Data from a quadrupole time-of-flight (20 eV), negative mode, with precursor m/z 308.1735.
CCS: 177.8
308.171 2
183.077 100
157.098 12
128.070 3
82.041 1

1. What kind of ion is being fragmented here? [M-H]-
2. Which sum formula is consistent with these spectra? C14H23N5O3
3. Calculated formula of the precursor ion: C14H22N5O3-
4. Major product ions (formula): 183.077 C8H11N2O3-, 157.098 C7H13N2O2-
5. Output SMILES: CCCn1nccc1NC(=O)NCC1(C(N)=O)CCOCC1
